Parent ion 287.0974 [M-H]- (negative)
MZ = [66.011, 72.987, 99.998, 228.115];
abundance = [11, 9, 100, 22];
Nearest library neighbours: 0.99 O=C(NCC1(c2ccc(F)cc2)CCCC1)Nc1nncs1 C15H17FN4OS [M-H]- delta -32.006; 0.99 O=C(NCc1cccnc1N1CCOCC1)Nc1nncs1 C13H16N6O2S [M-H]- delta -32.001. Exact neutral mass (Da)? 288.1045. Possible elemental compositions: C14H16N4OS (+0.7 ppm), C8H19Cl2FN6 (+5.0 ppm), C10H16N4O6 (-8.0 ppm); 37 CHNOPSFCl formulas within 10 ppm. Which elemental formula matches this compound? C14H16N4OS. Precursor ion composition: C14H15N4OS-. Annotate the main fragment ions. 99.998 C2H2N3S-. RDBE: 9. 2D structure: O=C(NCC1CCCc2ccccc21)Nc1nncs1. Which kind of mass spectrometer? Bruker timsTOF Pro 2. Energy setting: 40 eV. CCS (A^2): 172.4.
